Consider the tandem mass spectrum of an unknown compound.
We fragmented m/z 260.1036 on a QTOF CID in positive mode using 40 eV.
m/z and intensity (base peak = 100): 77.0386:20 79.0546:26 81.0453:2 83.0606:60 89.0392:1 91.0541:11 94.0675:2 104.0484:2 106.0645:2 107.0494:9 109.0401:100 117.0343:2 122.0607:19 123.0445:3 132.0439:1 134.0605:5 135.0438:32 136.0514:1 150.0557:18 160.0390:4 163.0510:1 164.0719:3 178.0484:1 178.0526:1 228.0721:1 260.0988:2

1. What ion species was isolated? [M+H]+
2. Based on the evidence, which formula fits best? C13H13N3O3
3. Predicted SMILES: Cc1cc(NC(=O)c2ccnn2C)ccc1C(=O)O
